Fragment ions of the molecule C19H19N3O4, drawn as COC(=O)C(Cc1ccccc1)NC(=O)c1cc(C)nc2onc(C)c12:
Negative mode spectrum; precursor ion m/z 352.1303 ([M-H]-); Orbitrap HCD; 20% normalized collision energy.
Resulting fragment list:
mz,intensity,formula
352.128,51,C19H18N3O4-
320.102,100,C18H14N3O3-
292.107,2,C17H14N3O2-
276.112,4,C17H14N3O-
261.074,20,C12H11N3O4-
204.065,10,C11H10NO3-
202.061,3,C10H8N3O2-
189.042,16,C10H7NO3-
185.058,88,
175.050,5,C9H7N2O2-
147.055,8,C8H7N2O-
106.029,7,
41.998,4,CNO-
